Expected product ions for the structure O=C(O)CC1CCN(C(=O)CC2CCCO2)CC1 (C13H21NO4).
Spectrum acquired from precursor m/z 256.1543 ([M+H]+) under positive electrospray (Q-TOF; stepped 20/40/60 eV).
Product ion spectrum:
tall (>30%): 82.066 144.102 256.155. medium (5-30%): 71.050 79.055 81.071 85.066 126.092 152.071 170.082. short (<5%): 83.050 95.050 124.076 128.071 226.144 238.144.
